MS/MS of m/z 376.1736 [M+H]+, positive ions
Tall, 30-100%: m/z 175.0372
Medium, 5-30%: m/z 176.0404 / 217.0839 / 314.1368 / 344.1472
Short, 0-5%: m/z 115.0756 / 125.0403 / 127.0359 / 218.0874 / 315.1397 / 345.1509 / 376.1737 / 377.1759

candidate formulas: C13H22FN7O5 (-0.9 ppm), C18H24F3NO4 (+1.5 ppm), C14H31FNO5PS (+5.0 ppm), C15H24F2N5O2P (+7.3 ppm); 76 CHNOPSFCl formulas within 10 ppm
formula: C18H24F3NO4
rdbe: 6
smiles: COC1(C(=O)NCc2ccc(OC(C)C)cc2C(F)(F)F)CCOCC1
instrument: Bruker timsTOF Pro 2
collision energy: 20/40/60 eV combined
ccs: 187.2
